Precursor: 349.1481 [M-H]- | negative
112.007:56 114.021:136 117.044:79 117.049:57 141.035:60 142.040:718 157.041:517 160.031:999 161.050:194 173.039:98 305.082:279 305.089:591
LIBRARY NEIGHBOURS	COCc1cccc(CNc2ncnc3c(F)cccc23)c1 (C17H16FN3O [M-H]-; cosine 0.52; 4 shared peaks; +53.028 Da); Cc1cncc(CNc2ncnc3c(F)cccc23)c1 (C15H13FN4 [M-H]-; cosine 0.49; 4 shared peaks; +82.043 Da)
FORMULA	C20H19FN4O
SMILES	CC(Nc1ncnc2c(F)cccc12)c1ccc(N2CCCC2=O)cc1
INSTRUMENT	Bruker timsTOF Pro 2
COLLISION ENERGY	60 eV
CCS	194.0
